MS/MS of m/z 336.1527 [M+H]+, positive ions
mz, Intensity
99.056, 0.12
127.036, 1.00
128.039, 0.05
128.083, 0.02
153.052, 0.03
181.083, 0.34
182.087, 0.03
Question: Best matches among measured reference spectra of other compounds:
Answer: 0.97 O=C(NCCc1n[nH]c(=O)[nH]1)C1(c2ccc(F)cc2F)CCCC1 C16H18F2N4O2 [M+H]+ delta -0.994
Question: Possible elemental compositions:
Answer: C17H19F2N3O2 (+2.7 ppm), C14H26ClN3O2S (+6.0 ppm), C19H26ClNS (-6.0 ppm); 45 CHNOPSFCl formulas within 10 ppm
Question: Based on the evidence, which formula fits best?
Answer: C17H19F2N3O2
Question: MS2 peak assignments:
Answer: 181.083 C11H11F2+; 153.052 C9H7F2+; 127.036 C7H5F2+; 99.056 C4H7N2O+
Question: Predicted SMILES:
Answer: CCc1nnc(CNC(=O)C2(c3cc(F)cc(F)c3)CCCC2)o1
Question: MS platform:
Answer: Bruker timsTOF Pro 2
Question: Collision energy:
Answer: 40 eV
Question: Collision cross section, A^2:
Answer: 179.9
